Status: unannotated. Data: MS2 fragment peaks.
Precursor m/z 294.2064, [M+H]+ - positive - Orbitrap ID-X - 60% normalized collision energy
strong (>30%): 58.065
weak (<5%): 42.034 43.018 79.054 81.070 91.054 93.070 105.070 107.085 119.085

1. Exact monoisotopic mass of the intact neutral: 293.1991
2. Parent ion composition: C17H28NO3+
3. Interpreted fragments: 58.065 C3H8N+
4. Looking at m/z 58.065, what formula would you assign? C3H8N+
5. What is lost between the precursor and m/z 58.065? C14H20O3
6. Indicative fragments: 58.065 = dimethyliminium
7. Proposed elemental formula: C17H27NO3
8. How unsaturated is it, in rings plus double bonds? 5
9. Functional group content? lactone; tertiary amine; epoxide
10. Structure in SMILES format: CC1=CCCC2(C)OC2C2OC(=O)C(CN(C)C)C2CC1
11. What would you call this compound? DMAPT
